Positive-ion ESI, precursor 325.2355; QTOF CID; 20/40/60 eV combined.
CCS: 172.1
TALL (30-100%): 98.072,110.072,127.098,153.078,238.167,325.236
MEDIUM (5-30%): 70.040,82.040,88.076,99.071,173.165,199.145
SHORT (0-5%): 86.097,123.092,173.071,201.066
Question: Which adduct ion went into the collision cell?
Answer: [M+H]+
Question: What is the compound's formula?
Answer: C15H28N6O2
Question: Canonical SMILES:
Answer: CCn1cnnc1CNC(=O)NCC(C)(CC)N1CCOCC1
Question: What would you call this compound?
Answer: 3-[(4-ethyl-4H-1,2,4-triazol-3-yl)methyl]-1-[2-methyl-2-(morpholin-4-yl)butyl]urea
